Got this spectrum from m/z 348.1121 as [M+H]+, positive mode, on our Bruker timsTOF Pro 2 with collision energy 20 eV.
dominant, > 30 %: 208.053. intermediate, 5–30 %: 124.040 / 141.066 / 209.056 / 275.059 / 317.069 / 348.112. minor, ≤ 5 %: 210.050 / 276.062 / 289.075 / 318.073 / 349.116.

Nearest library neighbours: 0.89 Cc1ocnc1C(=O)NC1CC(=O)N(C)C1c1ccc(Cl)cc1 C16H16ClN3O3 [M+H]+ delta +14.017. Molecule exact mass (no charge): 347.1037. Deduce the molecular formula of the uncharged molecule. C17H18ClN3O3. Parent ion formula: C17H19ClN3O3+. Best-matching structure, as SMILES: Cc1nc(C(=O)NC2CC(=O)N(C)C2c2ccc(Cl)cc2)c(C)o1.
